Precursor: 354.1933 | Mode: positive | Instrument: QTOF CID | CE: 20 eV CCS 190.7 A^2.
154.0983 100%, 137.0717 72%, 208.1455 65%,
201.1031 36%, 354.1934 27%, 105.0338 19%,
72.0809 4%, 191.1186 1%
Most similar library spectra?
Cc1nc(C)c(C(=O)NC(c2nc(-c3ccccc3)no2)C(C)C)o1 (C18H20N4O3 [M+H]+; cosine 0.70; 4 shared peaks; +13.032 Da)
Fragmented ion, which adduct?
[M+H]+
Anyone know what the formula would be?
C19H23N5O2
What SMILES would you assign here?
CCC(C)(NC(=O)c1ccccc1)c1noc(-c2cc(C(C)C)[nH]n2)n1
